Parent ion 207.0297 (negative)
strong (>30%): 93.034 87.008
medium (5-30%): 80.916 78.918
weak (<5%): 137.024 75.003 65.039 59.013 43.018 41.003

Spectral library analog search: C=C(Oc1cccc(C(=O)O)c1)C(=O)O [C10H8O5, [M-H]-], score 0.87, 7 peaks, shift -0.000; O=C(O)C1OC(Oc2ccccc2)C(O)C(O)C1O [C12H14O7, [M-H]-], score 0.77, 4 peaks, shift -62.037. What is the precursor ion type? [M-H]-. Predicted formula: C10H8O5. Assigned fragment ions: 93.034 C6H5O-, 87.008 C3H3O3-, 59.013 C2H3O2-. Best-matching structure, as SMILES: CC(=O)C(=O)Oc1ccccc1C(=O)O. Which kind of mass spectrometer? Orbitrap ID-X. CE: 60% (normalized).
